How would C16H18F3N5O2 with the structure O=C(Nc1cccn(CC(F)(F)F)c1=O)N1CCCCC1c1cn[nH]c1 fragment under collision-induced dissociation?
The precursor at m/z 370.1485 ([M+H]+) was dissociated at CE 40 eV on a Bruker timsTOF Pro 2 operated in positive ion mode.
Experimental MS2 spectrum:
m/z 81.0447 ... 15; 82.0651 ... 3; 84.0807 ... 2; 107.0606 ... 7; 133.0762 ... 6; 135.0556 ... 3; 135.0920 ... 11; 150.1031 ... 3; 152.1189 ... 12; 173.0526 ... 12; 178.0979 ... 22; 193.0588 ... 100; 199.0307 ... 2; 219.0382 ... 24
CCS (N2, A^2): 181.0
